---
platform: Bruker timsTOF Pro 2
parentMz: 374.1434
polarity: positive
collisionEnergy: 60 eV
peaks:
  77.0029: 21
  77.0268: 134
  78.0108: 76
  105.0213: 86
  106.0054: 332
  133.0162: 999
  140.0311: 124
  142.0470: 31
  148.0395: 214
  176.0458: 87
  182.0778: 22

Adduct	[M+H]+
Candidate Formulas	C18H17F2N5O2 (+2.9 ppm), C14H22F3NO7 (+3.4 ppm), C9H20F5N5O5 (-6.3 ppm); 88 CHNOPSFCl formulas within 10 ppm
Formula	C18H17F2N5O2
Fragments	176.0458 C8H6N3O2+, 142.0470 C7H6F2N+, 140.0311 C7H4F2N+
Smiles	COc1cc2[nH]nnc2cc1C(=O)NC1CCN(c2c(F)cccc2F)C1
